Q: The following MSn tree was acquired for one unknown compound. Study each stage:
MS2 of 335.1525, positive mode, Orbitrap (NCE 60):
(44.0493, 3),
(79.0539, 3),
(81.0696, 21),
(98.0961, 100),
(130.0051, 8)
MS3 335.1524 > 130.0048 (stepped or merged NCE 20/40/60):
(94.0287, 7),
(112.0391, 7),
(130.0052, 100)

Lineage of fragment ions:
C18H24ClN2O2+ -(C13H19NO)-> C5H5ClNO+
1. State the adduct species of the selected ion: [M+H]+
2. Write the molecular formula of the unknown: C18H23ClN2O2
3. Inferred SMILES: O=C(C1CC=CCC1)N1CCC(COc2ccncc2Cl)CC1
